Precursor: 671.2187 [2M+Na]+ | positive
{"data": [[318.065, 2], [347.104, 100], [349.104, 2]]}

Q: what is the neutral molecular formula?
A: C15H20N2O4S
Q: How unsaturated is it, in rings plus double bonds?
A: 7
Q: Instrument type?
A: Bruker timsTOF Pro 2
Q: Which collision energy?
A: 40 eV
Q: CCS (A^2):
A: 255.3
